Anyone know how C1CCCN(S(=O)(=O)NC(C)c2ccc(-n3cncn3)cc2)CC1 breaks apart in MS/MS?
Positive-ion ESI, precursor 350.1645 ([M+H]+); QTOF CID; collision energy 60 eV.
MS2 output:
      m/z      相対強度
===================
  91.0545     0.099
  92.0510     0.053
 116.0497     0.056
 117.0577     0.105
 118.0529     0.302
 118.0655     0.058
 131.0607     0.101
 132.0661     0.069
 133.0725     0.093
 143.0608     0.050
 145.0640     1.000
 160.0874     0.265
 171.0675     0.186
 172.0820     0.141
 173.0893     0.125
 187.0984     0.111
